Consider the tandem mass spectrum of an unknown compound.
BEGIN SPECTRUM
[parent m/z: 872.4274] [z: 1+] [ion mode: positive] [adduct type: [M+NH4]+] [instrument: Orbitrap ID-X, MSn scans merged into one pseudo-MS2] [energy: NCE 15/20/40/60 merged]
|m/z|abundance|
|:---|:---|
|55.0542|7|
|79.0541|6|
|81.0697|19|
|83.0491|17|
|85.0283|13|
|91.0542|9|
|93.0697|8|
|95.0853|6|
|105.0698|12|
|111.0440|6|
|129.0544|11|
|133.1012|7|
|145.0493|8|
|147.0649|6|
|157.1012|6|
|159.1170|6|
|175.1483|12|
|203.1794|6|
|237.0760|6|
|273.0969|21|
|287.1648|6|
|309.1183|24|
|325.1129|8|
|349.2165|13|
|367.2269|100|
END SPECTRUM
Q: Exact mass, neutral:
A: 854.3936
Q: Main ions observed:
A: 367.2269 C24H31O3+; 309.1183 C12H21O9+; 273.0969 C12H17O7+; 83.0491 C5H7O+; 81.0697 C6H9+
Q: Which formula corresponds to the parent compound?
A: C42H62O18
Q: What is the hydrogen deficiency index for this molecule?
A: 12
Q: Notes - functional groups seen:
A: alcohol, glycoside, steroid-type tetracycle
Q: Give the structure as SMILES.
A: CC1OC(OC2C(OC3C(O)C(CO)OC(OC4C=C5CCC6C(CCC7(C)C(c8ccc(=O)oc8)CCC67O)C5(C)CC4)C3O)OC(CO)C(O)C2O)C(O)C(O)C1O
